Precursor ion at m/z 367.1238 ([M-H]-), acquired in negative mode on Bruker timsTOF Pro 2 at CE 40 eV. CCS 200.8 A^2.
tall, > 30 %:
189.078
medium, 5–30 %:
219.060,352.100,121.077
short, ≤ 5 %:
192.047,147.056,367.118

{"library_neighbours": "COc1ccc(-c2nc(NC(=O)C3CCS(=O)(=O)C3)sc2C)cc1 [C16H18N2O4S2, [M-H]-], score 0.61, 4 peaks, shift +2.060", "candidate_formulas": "C19H20N4O2S (+1.0 ppm), C13H25ClN4O4S (+7.0 ppm), C14H23F6O2P (-7.9 ppm); 104 CHNOPSFCl formulas within 10 ppm", "formula": "C19H20N4O2S", "smiles": "COc1ccc(-c2nc(NC(=O)c3cnn4c3CCCC4)sc2C)cc1", "name": "N-[4-(4-methoxyphenyl)-5-methyl-1,3-thiazol-2-yl]-4H,5H,6H,7H-pyrazolo[1,5-a]pyridine-3-carboxamide"}
